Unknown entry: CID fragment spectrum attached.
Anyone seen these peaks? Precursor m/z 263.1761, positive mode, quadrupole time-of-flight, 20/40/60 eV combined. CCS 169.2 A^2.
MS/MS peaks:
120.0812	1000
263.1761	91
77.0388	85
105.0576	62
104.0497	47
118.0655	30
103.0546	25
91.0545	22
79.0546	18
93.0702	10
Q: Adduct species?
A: [M+H]+
Q: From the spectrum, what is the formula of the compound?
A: C15H22N2O2
Q: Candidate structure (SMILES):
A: CN(CC(=O)NC1CCC(O)CC1)c1ccccc1
Q: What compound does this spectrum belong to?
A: N-(4-hydroxycyclohexyl)-2-[methyl(phenyl)amino]acetamide
